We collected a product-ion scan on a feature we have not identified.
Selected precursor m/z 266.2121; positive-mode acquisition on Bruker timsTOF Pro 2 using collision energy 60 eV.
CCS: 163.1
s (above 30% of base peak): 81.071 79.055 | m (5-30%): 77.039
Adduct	[M+H]+
Formula	C16H27NO2
Groups	carboxylic acid; secondary amine
Smiles	C=CCC1(CNC2CCC(C(=O)O)CC2)CCCC1
Name	4-({[1-(prop-2-en-1-yl)cyclopentyl]methyl}amino)cyclohexane-1-carboxylic acid
